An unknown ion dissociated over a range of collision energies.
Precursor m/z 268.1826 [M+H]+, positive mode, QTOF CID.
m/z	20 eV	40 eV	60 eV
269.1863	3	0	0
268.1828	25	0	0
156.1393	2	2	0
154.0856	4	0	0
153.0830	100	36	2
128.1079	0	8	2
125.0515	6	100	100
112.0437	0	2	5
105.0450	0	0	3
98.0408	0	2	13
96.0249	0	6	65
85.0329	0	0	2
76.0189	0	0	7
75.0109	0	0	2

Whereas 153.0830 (C8H10FN2+) is the most intense fragment under gentle conditions, 125.0515 (C6H6FN2+) prevails under harsh ones.
Question: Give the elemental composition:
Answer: C14H22FN3O
Question: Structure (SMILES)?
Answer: CC1CN(CCCNc2ccc(F)cn2)CC(C)O1
